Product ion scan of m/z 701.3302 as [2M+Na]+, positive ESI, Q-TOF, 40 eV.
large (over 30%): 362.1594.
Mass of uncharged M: 339.1695. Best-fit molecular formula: C18H21N5O2. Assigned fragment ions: 362.1594 C18H21N5NaO2+.
